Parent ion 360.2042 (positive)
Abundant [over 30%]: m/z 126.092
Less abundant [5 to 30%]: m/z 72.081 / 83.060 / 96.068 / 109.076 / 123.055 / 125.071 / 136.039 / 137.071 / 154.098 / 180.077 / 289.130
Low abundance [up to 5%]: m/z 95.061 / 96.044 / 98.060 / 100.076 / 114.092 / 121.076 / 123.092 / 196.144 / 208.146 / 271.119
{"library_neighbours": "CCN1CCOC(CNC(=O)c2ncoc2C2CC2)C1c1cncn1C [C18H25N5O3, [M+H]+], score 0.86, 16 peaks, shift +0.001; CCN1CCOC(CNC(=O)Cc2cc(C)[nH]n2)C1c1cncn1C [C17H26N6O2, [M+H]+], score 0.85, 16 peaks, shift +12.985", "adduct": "[M+H]+", "neutral_mass": "359.1957", "formula": "C18H25N5O3", "smiles": "CCN1CCOC(CNC(=O)c2conc2C2CC2)C1c1cncn1C", "instrument": "Bruker timsTOF Pro 2", "collision_energy": "40 eV", "ccs": "186.9"}
